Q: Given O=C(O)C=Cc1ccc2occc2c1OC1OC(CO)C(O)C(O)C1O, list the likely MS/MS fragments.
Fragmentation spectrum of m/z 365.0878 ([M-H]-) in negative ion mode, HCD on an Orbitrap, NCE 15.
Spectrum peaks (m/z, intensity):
365.0870 = 0.12 C17H17O9-;
203.0340 = 1.00 C11H7O4-;
179.0553 = 0.02 C6H11O6-;
159.0444 = 0.06 C10H7O2-;
119.0343 = 0.09 C4H7O4-;
113.0238 = 0.05 C5H5O3-;
101.0238 = 0.09 C4H5O3-;
89.0238 = 0.14 C3H5O3-;
71.0132 = 0.06 C3H3O2-;
59.0133 = 0.09 C2H3O2-
